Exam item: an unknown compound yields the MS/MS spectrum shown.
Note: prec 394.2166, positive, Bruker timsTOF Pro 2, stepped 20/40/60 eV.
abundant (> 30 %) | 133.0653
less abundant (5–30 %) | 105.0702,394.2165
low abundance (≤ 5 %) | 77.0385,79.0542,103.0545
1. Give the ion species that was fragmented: [M+H]+
2. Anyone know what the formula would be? C20H31N3O3S
3. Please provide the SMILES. Cc1ccc(C(=O)N2CCN(S(=O)(=O)N(C)C3CCCCC3)CC2)c(C)c1
